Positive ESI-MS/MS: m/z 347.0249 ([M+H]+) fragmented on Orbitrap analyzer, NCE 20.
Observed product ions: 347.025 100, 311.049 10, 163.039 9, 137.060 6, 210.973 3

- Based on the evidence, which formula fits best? C16H11ClN2O3S
- Main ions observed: 311.049 C16H11N2O3S+; 210.973 C8H4ClN2OS+; 163.039 C9H7O3+; 137.060 C8H9O2+
- Inferred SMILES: O=C(Nc1ccc(Cl)c2ncsc12)c1ccc2c(c1)OCCO2
